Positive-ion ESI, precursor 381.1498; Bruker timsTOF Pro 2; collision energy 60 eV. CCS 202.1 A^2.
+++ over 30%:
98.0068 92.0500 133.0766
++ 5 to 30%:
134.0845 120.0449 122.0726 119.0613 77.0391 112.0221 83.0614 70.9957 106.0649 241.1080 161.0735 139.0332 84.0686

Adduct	[M+H]+
Neutral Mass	380.1419
Precursor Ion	C19H21N6OS+
Fragments	134.0845 C8H10N2+, 133.0766 C8H9N2+, 120.0449 C7H6NO+, 98.0068 C4H4NS+, 92.0500 C6H6N+
Diagnostic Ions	77.0391 = phenyl
Formula	C19H20N6OS
Rdbe	13
Groups	amide; tertiary amine; aniline nitrogen; benzene ring; piperazine; thiazole
Smiles	O=C(Nc1ccccc1)c1ccc(N2CCN(Cc3cscn3)CC2)nn1
Name	N-phenyl-6-{4-[(1,3-thiazol-4-yl)methyl]piperazin-1-yl}pyridazine-3-carboxamide
